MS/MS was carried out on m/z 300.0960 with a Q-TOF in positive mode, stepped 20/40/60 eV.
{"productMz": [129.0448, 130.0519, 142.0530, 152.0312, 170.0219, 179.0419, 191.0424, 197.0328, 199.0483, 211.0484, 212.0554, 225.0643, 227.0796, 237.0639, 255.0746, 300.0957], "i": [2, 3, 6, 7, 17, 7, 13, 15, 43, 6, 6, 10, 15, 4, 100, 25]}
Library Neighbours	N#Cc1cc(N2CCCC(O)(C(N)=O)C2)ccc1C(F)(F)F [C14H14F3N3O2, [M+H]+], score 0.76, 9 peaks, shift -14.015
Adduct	[M+H]+
Formula	C13H12F3N3O2
Fragments	255.0746 C12H10F3N2O+; 227.0796 C11H10F3N2+; 225.0643 C11H8F3N2+; 199.0483 C9H6F3N2+; 197.0328 C9H4F3N2+; 179.0419 C9H5F2N2+; 170.0219 C8H3F3N+; 152.0312 C8H4F2N+
Groups	amide; aniline nitrogen; nitrile; benzene ring; morpholine; trifluoromethyl
Smiles	c1(C(F)(F)F)cc(N2CCOC(C(N)=O)C2)ccc1C#N
